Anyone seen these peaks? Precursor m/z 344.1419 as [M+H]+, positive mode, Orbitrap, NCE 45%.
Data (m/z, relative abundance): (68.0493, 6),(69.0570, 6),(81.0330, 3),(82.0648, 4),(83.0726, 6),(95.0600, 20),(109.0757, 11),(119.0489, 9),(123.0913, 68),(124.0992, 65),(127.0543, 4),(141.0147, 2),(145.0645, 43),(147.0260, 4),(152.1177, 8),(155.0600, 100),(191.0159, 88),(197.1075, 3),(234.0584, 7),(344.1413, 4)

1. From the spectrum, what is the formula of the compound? C18H21N3O2S
2. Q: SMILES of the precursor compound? CCn1cc(CN(C)S(=O)(=O)c2ccc3ccccc3c2)c(C)n1
